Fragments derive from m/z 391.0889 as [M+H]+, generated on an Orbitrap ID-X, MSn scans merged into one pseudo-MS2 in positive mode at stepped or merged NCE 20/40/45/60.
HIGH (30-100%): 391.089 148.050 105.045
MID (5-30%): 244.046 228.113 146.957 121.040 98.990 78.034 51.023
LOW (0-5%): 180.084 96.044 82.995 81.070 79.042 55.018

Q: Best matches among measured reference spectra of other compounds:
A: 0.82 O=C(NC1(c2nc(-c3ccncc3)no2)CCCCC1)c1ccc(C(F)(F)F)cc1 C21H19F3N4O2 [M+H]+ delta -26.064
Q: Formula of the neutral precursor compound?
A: C17H18N4O3S2
Q: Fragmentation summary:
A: 244.046 C10H14NO2S2+, 228.113 C13H14N3O+, 148.050 C7H6N3O+, 146.957 C4H3O2S2+, 78.034 C5H4N+
Q: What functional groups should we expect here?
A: sulfonamide; pyridine; thiophene
Q: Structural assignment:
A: O=S(=O)(NC1(c2nc(-c3cccnc3)no2)CCCCC1)c1cccs1
